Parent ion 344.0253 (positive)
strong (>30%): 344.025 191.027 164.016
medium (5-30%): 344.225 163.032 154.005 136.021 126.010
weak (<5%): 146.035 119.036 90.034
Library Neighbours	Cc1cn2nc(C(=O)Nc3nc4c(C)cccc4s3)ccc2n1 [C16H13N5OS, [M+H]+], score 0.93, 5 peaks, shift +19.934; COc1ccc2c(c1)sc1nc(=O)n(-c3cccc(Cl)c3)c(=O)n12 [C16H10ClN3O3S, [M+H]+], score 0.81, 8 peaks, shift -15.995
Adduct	[M+H]+
Neutral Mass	343.0182
Formula	C16H10ClN3O2S
Rdbe	13
Smiles	Cc1ccc2c(c1)sc1nc(=O)n(-c3ccc(Cl)cc3)c(=O)n12
Instrument	Orbitrap ID-X
Collision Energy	merged NCE 20/45/60
